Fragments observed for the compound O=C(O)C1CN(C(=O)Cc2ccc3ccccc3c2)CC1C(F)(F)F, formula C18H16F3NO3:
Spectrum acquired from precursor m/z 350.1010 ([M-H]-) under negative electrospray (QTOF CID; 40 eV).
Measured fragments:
[109.027,93] C4H4F3-
[114.036,311]
[118.047,224] C5H6F2N-
[141.070,263] C11H9-
[142.031,405] C6H5FNO2-
[162.037,490] C6H6F2NO2-
[166.066,673] C12H8N-
[182.043,999] C6H7F3NO2-
Collision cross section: 190.2
